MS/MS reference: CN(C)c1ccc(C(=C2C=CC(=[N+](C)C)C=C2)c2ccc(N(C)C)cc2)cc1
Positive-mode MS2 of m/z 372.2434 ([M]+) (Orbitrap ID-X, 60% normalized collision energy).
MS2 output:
Peak m/z | Relative | annotation
356.212 | 100 | C24H26N3+
372.243 | 40 | C25H30N3+
251.154 | 11 | C17H19N2+
328.193 | 7 | C23H24N2+
236.131 | 4 | C16H16N2+
357.220 | 4 | C24H27N3+
235.123 | 3 | C16H15N2+
134.097 | 2 | C9H12N+
284.144 | 2 | C21H18N+
